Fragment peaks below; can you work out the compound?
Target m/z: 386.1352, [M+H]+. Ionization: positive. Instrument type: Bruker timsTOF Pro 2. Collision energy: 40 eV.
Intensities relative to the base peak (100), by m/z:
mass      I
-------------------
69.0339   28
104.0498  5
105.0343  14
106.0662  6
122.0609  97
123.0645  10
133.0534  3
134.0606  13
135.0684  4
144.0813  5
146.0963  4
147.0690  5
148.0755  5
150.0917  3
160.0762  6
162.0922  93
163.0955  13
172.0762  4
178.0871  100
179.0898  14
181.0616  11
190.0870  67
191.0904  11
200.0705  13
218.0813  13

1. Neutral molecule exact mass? 385.1274
2. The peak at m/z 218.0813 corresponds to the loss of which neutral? C7H8N2O3
3. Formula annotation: C19H19N3O6
4. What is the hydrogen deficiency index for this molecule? 12
5. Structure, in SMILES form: COc1ccc([N+](=O)[O-])cc1NC(=O)COc1cccc(N2CCCC2=O)c1
6. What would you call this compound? N-(2-methoxy-5-nitrophenyl)-2-[3-(2-oxopyrrolidin-1-yl)phenoxy]acetamide
